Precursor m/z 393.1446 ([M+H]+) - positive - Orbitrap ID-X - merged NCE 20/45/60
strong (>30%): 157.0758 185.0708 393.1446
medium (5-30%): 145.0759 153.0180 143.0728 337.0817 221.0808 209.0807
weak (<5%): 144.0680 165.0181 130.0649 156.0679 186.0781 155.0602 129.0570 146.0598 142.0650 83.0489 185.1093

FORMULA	C22H20N2O5
FRAGMENTS	337.0817 C18H13N2O5+; 221.0808 C12H13O4+; 209.0807 C11H13O4+; 185.0708 C11H9N2O+; 157.0758 C10H9N2+; 153.0180 C7H5O4+; 145.0759 C9H9N2+; 144.0680 C9H8N2+
RDBE	14
SMILES	CC1(C)CC(=O)c2c(O)cc(OCC(=O)Nc3cccc4ncccc34)cc2O1
